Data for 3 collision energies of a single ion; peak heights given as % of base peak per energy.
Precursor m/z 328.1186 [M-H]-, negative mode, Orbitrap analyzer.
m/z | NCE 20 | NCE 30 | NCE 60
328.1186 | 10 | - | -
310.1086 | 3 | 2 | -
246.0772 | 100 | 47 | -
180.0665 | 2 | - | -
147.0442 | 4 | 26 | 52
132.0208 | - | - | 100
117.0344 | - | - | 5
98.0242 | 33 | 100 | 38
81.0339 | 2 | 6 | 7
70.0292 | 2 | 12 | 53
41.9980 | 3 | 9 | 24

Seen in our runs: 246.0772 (C13H12NO4-) tops the low-energy scan, 132.0208 (C8H4O2-) tops the high-energy scan.
Formula	C18H19NO5
Smiles	COc1cccc2cc(C(=O)NCC(C)(O)Cc3ccco3)oc12
